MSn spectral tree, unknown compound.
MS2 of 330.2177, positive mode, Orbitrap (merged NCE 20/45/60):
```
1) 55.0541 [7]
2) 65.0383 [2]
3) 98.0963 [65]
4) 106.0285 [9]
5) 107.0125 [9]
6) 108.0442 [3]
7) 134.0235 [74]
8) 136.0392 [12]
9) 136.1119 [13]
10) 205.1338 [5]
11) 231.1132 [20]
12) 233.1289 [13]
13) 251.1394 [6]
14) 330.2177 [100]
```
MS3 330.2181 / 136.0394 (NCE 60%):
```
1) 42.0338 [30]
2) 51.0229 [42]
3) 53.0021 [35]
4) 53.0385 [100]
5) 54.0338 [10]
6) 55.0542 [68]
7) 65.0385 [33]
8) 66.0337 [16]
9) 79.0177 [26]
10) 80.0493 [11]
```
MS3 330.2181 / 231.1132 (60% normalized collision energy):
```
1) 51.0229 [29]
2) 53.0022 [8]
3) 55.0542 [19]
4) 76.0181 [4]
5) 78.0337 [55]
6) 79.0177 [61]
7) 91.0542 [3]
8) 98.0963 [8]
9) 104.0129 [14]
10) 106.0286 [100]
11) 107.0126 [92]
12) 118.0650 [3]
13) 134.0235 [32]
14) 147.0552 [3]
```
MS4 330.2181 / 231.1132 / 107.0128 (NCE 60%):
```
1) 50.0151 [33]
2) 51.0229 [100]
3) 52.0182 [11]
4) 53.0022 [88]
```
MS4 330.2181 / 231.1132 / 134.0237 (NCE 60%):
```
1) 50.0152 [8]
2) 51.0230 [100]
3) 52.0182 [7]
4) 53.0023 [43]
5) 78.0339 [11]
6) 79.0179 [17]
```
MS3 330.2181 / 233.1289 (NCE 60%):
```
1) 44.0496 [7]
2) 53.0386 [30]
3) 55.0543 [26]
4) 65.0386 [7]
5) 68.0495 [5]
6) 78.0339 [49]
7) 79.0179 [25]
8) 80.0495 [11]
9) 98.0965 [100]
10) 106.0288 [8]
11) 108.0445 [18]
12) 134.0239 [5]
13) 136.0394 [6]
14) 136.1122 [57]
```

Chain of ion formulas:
C19H28N3O2+, minus C12H22N2 gives C7H6NO2+
C19H28N3O2+, minus C6H13N gives C13H15N2O2+, minus C6H11N gives C7H4NO2+
C19H28N3O2+, minus C6H11N gives C13H17N2O2+
1. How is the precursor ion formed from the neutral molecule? [M+H]+
2. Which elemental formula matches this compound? C19H27N3O2
3. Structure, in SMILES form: O=C(c1cncc(C(=O)N2CCCCCC2)c1)N1CCCCCC1
